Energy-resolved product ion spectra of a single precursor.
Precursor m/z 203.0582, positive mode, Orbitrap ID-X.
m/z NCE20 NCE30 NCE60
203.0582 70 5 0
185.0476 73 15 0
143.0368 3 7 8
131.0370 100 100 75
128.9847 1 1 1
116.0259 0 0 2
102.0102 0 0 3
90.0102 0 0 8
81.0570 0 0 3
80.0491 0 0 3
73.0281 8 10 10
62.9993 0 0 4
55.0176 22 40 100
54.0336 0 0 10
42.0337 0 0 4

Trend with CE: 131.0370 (C5H8ClN2+) dominant early, 55.0176 (C3H3O+) dominant late.
{"adduct": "[M+H]+", "formula": "C8H11ClN2O2", "smiles": "n1(CCC(=O)O)nc(C)c(Cl)c1C"}
